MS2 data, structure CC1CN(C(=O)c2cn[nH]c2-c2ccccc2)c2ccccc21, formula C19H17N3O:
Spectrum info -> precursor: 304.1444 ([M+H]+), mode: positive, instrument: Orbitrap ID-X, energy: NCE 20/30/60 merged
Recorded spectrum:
115.054 | 5
116.049 | 10
132.081 | 6
134.096 | 37
144.044 | 28
160.076 | 7
171.055 | 100
304.144 | 50
